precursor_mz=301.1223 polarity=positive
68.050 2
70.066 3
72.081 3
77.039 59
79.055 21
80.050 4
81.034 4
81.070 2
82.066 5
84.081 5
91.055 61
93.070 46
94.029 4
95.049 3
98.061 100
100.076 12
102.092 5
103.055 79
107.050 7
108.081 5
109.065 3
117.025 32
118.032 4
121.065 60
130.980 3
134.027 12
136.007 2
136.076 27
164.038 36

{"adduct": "[M+H]+", "formula": "C13H20N2O4S", "precursor_ion": "C13H21N2O4S+", "fragments": "121.065 C8H9O+; 103.055 C8H7+; 98.061 C5H8NO+; 91.055 C7H7+; 77.039 C6H5+", "groups": "sulfonamide; morpholine; pyrrolidine; furan", "smiles": "CC1CN(S(=O)(=O)N2CCCC2c2ccco2)CCO1", "instrument": "Bruker timsTOF Pro 2", "collision_energy": "40 eV", "ccs": "156.4"}
